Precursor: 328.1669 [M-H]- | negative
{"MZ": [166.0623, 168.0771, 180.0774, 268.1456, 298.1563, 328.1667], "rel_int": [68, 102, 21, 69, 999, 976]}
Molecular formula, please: C18H23N3O3
Which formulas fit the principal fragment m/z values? 298.1563 C17H20N3O2-; 268.1456 C16H18N3O-; 168.0771 C7H10N3O2-; 166.0623 C7H8N3O2-
List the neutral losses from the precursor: CH2O (formaldehyde) to 298.1563
Detected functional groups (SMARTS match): alcohol; methoxy; benzene ring; piperidine; pyrimidine
State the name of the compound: 6-[4-(hydroxymethyl)-4-phenylpiperidin-1-yl]-2-(methoxymethyl)pyrimidin-4-ol
Identify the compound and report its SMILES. COCc1nc(O)cc(N2CCC(CO)(c3ccccc3)CC2)n1
Instrument: Bruker timsTOF Pro 2
Energy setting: stepped 20/40/60 eV
Collision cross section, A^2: 188.6
